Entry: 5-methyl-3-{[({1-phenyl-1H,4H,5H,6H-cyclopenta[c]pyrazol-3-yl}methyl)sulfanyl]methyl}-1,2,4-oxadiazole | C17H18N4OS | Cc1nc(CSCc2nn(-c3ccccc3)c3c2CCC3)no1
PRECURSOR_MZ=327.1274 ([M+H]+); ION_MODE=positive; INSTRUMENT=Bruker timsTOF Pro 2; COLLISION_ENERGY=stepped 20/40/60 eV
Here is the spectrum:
DOMINANT, > 30 %:
197.108
INTERMEDIATE, 5–30 %:
156.082 327.128 77.039 117.058
MINOR, ≤ 5 %:
130.066 170.096 169.080 128.054 104.050 129.067 168.079
CCS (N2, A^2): 175.4
